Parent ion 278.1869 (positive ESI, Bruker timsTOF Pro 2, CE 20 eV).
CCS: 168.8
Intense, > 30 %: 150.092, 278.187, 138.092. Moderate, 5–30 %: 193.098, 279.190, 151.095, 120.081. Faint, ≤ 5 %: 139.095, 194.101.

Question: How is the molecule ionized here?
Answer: [M+H]+
Question: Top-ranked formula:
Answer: C15H23N3O2
Question: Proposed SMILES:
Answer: C1CCC(NC(=O)NCc2c(C)cc(C)nc2OC)C1
